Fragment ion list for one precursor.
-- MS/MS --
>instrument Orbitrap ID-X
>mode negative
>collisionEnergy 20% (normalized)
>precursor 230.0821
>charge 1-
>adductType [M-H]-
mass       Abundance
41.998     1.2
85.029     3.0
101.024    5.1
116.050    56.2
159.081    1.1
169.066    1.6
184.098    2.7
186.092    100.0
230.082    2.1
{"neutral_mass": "231.0895", "precursor_ion": "C13H12NO3-", "fragments": "186.092 C12H12NO-; 116.050 C8H6N-; 101.024 C4H5O3-", "neutral_losses": "CO2 (carbon dioxide) to 186.092", "formula": "C13H13NO3", "rdbe": "8", "groups": "carboxylic acid, amide, benzene ring", "smiles": "O=C(O)C1(C(=O)N2Cc3ccccc3C2)CC1", "name": "1-(isoindoline-2-carbonyl)cyclopropanecarboxylic acid"}
